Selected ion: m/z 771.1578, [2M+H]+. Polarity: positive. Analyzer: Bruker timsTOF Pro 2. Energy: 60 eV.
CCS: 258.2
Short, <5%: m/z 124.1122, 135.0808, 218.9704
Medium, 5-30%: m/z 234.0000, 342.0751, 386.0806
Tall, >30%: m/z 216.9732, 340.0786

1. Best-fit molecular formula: C17H20ClNO5S
2. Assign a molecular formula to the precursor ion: C34H41Cl2N2O10S2+
3. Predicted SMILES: CS(=O)(=O)c1ccc(Cl)c(C(=O)N2C(C(=O)O)CC3CCCCC32)c1
4. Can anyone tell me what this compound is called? 1-(2-chloro-5-methanesulfonylbenzoyl)-octahydro-1H-indole-2-carboxylic acid
